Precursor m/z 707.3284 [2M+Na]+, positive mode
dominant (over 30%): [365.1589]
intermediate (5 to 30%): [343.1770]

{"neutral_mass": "342.1692", "formula": "C18H22N4O3", "rdbe": "10", "instrument": "Bruker timsTOF Pro 2", "collision_energy": "stepped 20/40/60 eV", "ccs": "247.1"}
